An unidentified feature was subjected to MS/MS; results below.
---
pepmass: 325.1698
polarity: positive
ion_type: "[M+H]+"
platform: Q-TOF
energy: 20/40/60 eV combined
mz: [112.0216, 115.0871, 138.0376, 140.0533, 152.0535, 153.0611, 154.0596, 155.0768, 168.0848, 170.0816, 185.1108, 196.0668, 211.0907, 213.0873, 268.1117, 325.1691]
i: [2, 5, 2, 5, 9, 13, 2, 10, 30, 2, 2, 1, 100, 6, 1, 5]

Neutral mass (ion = [M+H]+): 325.1698 - 1.0073 = 324.1625 Da.
How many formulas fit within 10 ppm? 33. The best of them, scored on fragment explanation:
C15H24N4O2S +1.6 ppm, 95%
C13H26FN2O4P +3.4 ppm, 58%
C10H25ClN8S +4.3 ppm, 86%
Consensus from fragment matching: C15H24N4O2S (+1.6 ppm error, RDBE 6).
My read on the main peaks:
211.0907 C10H15N2OS+, loss of C5H10N2O
168.0848 C9H14NS+, loss of C6H11N3O2
155.0768 C8H13NS+, loss of C7H12N3O2
153.0611 C8H11NS+, loss of C7H14N3O2
152.0535 C8H10NS+, loss of C7H15N3O2
Product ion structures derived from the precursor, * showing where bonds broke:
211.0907 *C(=O)NCCc1nc(C(C)(C)C)cs1
168.0848 *CCc1nc(C(C)(C)C)cs1
155.0768 *Cc1nc(C(C)(C)C)cs1
153.0611 *Cc1nc(C(C)(C)C)cs1
The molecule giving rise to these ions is CC(C)(C)c1csc(CCNC(=O)NCC(=O)NC2CC2)n1 (C15H24N4O2S).
